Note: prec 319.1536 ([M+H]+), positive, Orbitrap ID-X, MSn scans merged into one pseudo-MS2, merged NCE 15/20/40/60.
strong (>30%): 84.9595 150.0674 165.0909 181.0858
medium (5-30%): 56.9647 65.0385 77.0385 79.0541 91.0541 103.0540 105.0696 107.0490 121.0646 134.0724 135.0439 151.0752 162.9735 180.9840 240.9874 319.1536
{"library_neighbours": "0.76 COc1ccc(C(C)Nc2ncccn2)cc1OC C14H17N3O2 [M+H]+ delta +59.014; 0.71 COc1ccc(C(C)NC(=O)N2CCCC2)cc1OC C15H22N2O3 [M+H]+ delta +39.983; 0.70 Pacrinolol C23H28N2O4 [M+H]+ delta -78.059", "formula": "C18H22O5", "fragments": "181.0858 C10H13O3+; 165.0909 C10H13O2+; 150.0674 C9H10O2+", "class": "Stilbenes", "np_class": "Shikimates and Phenylpropanoids; Stilbenoids; Monomeric stilbenes", "smiles": "COc1ccc(CCc2cc(OC)c(O)c(OC)c2)cc1OC", "name": "Chrysotoxine"}
